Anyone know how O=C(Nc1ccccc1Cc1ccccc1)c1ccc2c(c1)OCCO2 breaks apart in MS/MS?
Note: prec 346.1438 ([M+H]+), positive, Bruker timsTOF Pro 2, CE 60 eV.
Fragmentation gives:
65.039 58 C5H5+
77.039 70 C6H5+
79.055 55 C6H7+
91.054 999 C7H7+
104.050 27 C7H6N+
107.013 396 C6H3O2+
132.045 97 C8H6NO+
135.045 287 C8H7O2+
163.039 275 C9H7O3+
Collision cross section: 178.8
